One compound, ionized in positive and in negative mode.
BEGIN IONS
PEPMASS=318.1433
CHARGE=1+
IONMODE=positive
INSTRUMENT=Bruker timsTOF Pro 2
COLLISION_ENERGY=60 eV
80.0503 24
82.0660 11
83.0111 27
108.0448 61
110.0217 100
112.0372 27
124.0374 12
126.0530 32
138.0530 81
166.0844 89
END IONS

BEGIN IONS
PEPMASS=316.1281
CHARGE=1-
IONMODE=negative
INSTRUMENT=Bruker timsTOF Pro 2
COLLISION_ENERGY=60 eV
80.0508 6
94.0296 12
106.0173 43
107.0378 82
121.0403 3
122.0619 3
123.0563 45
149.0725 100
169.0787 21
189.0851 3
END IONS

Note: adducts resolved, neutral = 317.1360 from 318.1433 as [M+H]+; 317.1354 from 316.1281 as [M-H]-.
- Molecular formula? C14H18F3N3O2
- MS2 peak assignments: from the [M+H]+ precursor, 166.0844 C7H11F3N+, 138.0530 C5H7F3N+, 126.0530 C4H7F3N+, 110.0217 C3H3F3N+, 108.0448 C6H6NO+
- Translate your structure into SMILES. O=C(NCc1ncccc1O)C1CCCN(CC(F)(F)F)C1
- Which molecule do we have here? N-[(3-hydroxypyridin-2-yl)methyl]-1-(2,2,2-trifluoroethyl)piperidine-3-carboxamide
